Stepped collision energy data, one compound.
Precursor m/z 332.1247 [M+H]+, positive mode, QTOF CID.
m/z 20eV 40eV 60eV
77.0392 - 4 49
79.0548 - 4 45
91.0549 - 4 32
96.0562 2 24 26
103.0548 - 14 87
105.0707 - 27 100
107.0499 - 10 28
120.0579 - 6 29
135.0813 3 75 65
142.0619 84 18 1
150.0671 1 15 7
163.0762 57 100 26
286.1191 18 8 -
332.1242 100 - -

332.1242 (C16H18N3O5+) rules the low-energy spectrum, and 105.0707 (C8H9+) rules the high-energy one.
Annotate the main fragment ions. 286.1191 C15H16N3O3+; 163.0762 C10H11O2+; 150.0671 C7H8N3O+; 142.0619 C5H8N3O2+; 135.0813 C9H11O+; 120.0579 C6H6N3+; 107.0499 C7H7O+; 105.0707 C8H9+. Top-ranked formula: C16H17N3O5. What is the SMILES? COc1ccc2c(c1)CC(C(=O)Nc1cnn(CC(=O)O)c1)CO2.
